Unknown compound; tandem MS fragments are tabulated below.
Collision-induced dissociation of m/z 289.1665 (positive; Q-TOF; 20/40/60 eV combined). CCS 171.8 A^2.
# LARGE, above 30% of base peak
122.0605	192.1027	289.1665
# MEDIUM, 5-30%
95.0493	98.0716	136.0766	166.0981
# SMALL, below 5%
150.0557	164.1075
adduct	[M+H]+
neutral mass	288.1586
formula	C15H20N4O2
rdbe	8
groups	amide; methoxy; benzene ring
smiles	C(C(C)C(=O)Nc1ccc(OC)cc1)n1nc(C)nc1C
